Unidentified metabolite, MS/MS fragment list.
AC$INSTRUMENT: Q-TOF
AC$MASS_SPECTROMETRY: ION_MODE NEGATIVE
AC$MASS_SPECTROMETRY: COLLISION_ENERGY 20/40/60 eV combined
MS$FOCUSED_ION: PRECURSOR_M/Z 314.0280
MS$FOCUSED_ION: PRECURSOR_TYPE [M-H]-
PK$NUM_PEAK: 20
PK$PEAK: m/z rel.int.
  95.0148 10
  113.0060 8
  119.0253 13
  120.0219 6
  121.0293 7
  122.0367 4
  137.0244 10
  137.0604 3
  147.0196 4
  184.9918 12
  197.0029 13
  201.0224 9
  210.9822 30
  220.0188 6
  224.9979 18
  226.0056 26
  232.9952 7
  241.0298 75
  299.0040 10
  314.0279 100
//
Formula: C11H13N3O4S2
Smiles: COc1ccc(S(=O)(=O)Nc2nnc(C)s2)cc1OC
